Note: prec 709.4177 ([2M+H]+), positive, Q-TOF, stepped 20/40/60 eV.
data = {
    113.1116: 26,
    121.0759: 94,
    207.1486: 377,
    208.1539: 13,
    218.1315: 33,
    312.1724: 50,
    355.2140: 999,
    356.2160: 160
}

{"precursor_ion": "C40H53N8O4+", "formula": "C20H26N4O2", "groups": "amide; tertiary amine; benzene ring; piperazine; pyrazole", "smiles": "O=C(C1CCc2[nH]ncc2C1)N1CCN(CCOc2ccccc2)CC1"}
